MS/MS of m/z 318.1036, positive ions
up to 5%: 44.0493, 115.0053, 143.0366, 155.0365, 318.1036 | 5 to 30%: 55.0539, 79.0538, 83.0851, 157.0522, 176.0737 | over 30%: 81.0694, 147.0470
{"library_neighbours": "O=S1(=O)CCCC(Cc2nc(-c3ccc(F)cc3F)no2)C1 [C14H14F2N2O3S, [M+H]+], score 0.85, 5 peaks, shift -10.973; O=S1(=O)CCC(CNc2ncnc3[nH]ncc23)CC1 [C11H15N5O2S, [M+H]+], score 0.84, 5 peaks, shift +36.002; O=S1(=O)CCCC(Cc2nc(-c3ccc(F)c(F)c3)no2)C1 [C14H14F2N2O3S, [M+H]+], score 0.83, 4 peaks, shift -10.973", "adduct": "[M+H]+", "neutral_mass": "317.0965", "formula": "C13H20ClN3O2S", "rdbe": "5", "instrument": "Orbitrap ID-X", "collision_energy": "NCE 60%"}
